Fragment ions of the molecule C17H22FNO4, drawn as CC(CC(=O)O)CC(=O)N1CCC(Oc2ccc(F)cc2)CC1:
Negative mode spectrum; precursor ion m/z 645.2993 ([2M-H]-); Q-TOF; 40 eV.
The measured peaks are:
111.025;166(C6H4FO-) 127.040;56(C6H7O3-) 210.114;392(C11H16NO3-) 322.146;999(C17H21FNO4-)
CCS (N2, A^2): 248.8
